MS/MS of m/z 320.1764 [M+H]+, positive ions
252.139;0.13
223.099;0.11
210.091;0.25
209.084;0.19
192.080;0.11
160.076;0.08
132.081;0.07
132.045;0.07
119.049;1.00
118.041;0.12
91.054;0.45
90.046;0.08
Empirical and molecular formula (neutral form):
C20H21N3O
Can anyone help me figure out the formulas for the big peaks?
252.139 C17H18NO+; 223.099 C15H13NO+; 210.091 C14H12NO+; 209.084 C14H11NO+; 192.080 C14H10N+; 119.049 C8H7O+; 91.054 C7H7+; 90.046 C7H6+
Which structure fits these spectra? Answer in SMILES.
CCCc1ccccc1NC(=O)c1cccc(Cn2ccnc2)c1
MS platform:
Bruker timsTOF Pro 2
CE:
40 eV
CCS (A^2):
188.9
